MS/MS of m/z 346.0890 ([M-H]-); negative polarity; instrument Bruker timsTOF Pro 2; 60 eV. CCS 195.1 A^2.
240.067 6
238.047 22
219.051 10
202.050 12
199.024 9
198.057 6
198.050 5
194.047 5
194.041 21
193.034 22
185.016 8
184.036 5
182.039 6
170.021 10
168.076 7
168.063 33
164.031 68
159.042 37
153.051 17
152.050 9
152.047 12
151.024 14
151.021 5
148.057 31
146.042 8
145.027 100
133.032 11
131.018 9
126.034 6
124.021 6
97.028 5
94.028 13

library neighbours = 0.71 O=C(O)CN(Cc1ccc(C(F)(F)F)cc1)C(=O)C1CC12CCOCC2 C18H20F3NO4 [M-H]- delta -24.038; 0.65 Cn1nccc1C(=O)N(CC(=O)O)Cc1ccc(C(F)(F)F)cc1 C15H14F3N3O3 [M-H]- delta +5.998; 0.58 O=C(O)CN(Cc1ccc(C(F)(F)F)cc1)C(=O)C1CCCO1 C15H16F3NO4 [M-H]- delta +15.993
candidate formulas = C9H14F5N7S (+3.2 ppm), C16H15ClFN5O (+3.9 ppm), C21H17NO2S (-5.0 ppm), C15H16F3NO5 (-5.1 ppm), C15H23Cl2N3S (-7.8 ppm); 87 CHNOPSFCl formulas within 10 ppm
formula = C15H16F3NO5
precursor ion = C15H15F3NO5-
groups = carboxylic acid, amide, benzene ring, trifluoromethyl
smiles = C(=O)(C1COCCO1)N(CC(=O)O)Cc1ccc(C(F)(F)F)cc1
